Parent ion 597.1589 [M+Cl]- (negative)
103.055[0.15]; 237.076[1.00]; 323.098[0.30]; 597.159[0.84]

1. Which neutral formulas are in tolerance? C24H34O15 (-0.5 ppm), C33H33F2O2PS (-2.1 ppm), C17H32ClFN8O10 (-3.4 ppm), C19H29Cl2F5N10 (+3.8 ppm); 322 CHNOPSFCl formulas within 5 ppm
2. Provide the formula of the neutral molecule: C24H34O15
3. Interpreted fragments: 323.098 C12H19O10-, 237.076 C12H13O5-, 103.055 C8H7-
4. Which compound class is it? Phenylpropanoids and polyketides > Cinnamic acids and derivatives
5. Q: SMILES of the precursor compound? COc1cc(C=CC(=O)OC2C(O)C(CO)OC2(CO)OC2OC(CO)C(O)C(O)C2O)cc(OC)c1OC
6. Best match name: Glomeratose A
7. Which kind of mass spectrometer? Orbitrap ID-X, MSn scans merged into one pseudo-MS2
8. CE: merged NCE 20/30/40/60
